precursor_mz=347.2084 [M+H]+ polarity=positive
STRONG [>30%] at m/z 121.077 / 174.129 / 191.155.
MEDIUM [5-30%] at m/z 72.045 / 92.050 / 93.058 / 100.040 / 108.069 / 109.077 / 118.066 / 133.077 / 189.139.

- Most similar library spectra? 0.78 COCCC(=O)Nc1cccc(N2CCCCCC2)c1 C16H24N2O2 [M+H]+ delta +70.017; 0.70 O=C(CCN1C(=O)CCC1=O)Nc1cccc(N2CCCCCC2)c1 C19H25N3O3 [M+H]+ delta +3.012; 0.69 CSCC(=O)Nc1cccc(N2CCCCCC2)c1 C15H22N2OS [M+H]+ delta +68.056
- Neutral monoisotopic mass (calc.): 346.2005
- What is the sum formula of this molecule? C18H26N4O3
- Fragment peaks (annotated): 191.155 C12H19N2+, 174.129 C12H16N+, 121.077 C7H9N2+
- Detected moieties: amide, aniline nitrogen, benzene ring
- Putative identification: N-({[3-(azepan-1-yl)phenyl]carbamoyl}methyl)-2-acetamidoacetamide
- Proposed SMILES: CC(=O)NCC(=O)NCC(=O)Nc1cccc(N2CCCCCC2)c1
- Instrument: Bruker timsTOF Pro 2
- Energy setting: 60 eV
- Collision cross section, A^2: 181.5
